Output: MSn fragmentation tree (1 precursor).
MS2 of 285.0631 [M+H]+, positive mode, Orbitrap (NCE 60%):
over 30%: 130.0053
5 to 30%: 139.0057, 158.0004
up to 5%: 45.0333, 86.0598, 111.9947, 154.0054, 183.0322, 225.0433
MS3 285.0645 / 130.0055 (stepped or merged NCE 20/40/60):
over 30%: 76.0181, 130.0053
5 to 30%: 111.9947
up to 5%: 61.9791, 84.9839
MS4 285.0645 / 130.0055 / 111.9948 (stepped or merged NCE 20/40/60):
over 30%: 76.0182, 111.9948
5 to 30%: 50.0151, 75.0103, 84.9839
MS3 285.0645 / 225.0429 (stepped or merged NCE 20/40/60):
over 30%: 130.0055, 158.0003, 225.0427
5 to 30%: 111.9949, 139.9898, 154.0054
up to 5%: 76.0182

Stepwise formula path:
C12H14ClN2O4+, minus C2H4O2 gives C10H10ClN2O2+
1. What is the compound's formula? C12H13ClN2O4
2. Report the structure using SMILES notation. OC(=O)CC1COCCN1C(=O)c1ccc(Cl)cn1
